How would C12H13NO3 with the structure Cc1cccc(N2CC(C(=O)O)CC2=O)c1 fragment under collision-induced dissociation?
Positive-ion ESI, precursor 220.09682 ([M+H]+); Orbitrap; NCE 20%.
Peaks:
> 120.08072|73.8 "C8H10N+"
> 174.09145|11.2 "C11H12NO+"
> 202.08623|3.8 "C12H12NO2+"
> 220.09685|100.0 "C12H14NO3+"
